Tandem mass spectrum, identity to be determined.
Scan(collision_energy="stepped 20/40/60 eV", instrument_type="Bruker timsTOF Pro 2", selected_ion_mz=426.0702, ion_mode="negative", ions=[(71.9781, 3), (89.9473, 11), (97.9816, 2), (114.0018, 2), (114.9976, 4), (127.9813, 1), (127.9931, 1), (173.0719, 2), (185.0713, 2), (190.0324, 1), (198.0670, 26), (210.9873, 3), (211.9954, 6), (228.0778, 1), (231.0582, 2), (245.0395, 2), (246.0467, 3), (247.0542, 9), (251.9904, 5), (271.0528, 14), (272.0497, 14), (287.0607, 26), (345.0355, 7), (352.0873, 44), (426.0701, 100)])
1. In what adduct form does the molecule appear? [M-H]-
2. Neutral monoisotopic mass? 427.0773
3. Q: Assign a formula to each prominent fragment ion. 251.9904 C9H6N3O2S2-, 247.0542 C12H11N2O2S-, 211.9954 C7H6N3OS2-
4. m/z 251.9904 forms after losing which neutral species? C10H10N2O
5. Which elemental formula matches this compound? C19H17N5O3S2
6. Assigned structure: Cc1ccc(-c2cc(NC(=O)CSc3nnc(NCc4ccco4)s3)on2)cc1
